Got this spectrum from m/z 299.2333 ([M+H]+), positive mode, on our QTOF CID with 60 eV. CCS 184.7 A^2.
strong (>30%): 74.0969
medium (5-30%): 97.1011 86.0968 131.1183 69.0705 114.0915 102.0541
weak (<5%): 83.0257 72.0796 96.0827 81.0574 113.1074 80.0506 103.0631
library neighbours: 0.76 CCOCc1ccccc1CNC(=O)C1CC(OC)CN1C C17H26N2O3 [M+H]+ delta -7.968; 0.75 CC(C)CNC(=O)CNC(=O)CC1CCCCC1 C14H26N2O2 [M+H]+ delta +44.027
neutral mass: 298.2256
candidate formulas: C16H30N2O3 (+1.3 ppm), C9H27FN8O2 (+6.4 ppm), C14H27FN6 (-7.0 ppm), C16H30F4 (-7.8 ppm), C14H29F3N2O (+9.5 ppm)
formula: C16H30N2O3
fragments: 131.1183 C6H15N2O+; 97.1011 C7H13+; 86.0968 C5H12N+; 74.0969 C4H12N+; 69.0705 C5H9+
smiles: CC(C)CNC(=O)CNC(=O)C(C)OC1CCCC(C)C1
